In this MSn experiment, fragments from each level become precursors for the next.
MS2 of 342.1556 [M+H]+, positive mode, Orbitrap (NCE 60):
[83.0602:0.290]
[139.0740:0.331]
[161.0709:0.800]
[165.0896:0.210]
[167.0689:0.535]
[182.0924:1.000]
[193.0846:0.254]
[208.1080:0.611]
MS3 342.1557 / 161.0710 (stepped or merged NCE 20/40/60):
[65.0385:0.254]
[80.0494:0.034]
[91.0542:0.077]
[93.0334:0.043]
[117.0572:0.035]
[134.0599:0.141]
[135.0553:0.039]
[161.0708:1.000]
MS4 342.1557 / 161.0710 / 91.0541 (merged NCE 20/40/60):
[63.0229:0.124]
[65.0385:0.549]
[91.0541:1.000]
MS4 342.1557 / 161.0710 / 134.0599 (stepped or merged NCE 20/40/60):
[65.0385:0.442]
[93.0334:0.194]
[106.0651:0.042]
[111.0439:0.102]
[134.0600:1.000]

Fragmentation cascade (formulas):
C17H20N5O3+, minus C8H11N3O2 gives C9H9N2O+, minus CHN gives C8H8NO+
FORMULA	C17H19N5O3
NAME	2-[4-(4,6-dimethoxypyrimidin-2-yl)piperazin-1-yl]-1,3-benzoxazole
SMILES	COc1cc(OC)nc(N2CCN(c3nc4ccccc4o3)CC2)n1
